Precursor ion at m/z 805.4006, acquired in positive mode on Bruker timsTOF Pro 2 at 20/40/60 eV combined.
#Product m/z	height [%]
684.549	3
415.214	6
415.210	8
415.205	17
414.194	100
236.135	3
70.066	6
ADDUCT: [2M+Na]+
FORMULA: C19H29N5O2S
SMILES: COCCN1C(=O)CC(CNCc2sc(C)nc2C)C1c1cnn(C)c1C
